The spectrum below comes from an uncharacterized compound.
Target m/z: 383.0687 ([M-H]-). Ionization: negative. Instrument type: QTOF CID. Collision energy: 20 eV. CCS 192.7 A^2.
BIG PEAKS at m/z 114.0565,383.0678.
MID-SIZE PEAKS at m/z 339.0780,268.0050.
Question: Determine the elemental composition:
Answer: C17H15F3N2O3S
Question: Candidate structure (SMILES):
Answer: c1(CC(=O)N2CCCC2C(=O)O)csc(-c2cccc(C(F)(F)F)c2)n1
Question: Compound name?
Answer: (2R)-1-(2-{2-[3-(trifluoromethyl)phenyl]-1,3-thiazol-4-yl}acetyl)pyrrolidine-2-carboxylic acid
